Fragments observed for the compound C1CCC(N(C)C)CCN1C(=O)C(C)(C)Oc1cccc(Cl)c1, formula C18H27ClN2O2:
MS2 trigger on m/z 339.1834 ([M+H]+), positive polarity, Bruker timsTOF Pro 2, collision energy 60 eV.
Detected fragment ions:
mz,intensity
77.0388,151
79.0541,180
82.0651,216
84.0806,218
93.0337,193
96.0808,973
98.0965,852
105.0698,172
110.9997,999
129.0103,958
138.1283,152
141.0106,869
169.0415,275
CCS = 174.9
